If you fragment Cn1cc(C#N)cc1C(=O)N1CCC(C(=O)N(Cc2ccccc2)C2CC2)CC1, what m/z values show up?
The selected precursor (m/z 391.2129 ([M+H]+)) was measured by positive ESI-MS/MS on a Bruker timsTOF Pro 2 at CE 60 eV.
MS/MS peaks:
(133.0411,100)
(91.0551,67)
(105.0455,18)
(78.0346,8)
CCS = 193.0
